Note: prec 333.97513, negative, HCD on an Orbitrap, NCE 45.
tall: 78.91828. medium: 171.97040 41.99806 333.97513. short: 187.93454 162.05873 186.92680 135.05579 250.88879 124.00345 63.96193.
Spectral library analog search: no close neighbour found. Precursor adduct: [M-H]-. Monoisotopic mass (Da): 334.9827. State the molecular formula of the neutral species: C11H14BrNO4S. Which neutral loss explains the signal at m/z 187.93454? C6H10O2S. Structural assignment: C(=O)(NS(=O)(=O)C1CCCCC1)c1coc(Br)c1.
